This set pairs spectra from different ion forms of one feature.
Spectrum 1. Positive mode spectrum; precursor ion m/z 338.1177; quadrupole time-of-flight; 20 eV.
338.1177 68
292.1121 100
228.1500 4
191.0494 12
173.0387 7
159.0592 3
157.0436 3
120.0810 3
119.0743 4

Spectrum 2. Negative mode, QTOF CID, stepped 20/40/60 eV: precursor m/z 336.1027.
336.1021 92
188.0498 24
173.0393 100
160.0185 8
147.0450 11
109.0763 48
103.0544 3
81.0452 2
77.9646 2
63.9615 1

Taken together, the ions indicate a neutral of 337.1104 from 338.1177 as [M+H]+; 337.1100 from 336.1027 as [M-H]-.
Molecular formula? C15H19N3O4S. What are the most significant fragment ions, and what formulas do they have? from the [M+H]+ precursor, 292.1121 C14H18N3O2S+, 157.0436 C6H9N2OS+, 120.0810 C8H10N+, 119.0743 C8H9N+. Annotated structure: CCn1cc(S(=O)(=O)NC(Cc2ccccc2)C(=O)O)nc1C.
